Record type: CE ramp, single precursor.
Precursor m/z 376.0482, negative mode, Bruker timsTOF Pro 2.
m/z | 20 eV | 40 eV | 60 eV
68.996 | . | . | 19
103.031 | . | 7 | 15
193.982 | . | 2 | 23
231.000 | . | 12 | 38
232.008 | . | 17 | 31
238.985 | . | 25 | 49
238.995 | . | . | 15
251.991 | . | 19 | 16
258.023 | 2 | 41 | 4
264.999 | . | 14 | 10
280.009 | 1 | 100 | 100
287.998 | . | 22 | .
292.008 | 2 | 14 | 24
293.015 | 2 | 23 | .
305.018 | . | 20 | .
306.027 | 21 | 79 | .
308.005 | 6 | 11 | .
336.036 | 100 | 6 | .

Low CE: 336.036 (C15H9ClF2N3O2-) most intense. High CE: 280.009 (C12H5ClF2N3O-) most intense.
adduct	[M-H]-
fragments	336.036 C15H9ClF2N3O2-; 308.005 C13H5ClF2N3O2-; 292.008 C13H5ClF2N3O-; 280.009 C12H5ClF2N3O-; 258.023 C13H6ClFN3-; 232.008 C11H4ClFN3-; 68.996 CF3-
formula	C15H12ClF4N3O2
smiles	O=C(NC(c1ccc(F)c(Cl)c1)C(F)(F)F)c1cn2c(n1)COCC2
